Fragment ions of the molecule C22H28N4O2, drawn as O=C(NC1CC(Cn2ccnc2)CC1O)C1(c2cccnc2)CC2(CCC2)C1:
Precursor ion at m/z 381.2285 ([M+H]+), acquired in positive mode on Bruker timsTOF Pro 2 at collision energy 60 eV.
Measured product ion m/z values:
large (over 30%) | 92.0492	104.0491	130.0652	143.0722	144.0807	149.0712	157.0884	172.1124
medium (5 to 30%) | 93.0569	106.0645	117.0573	156.0807
CCS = 190.8
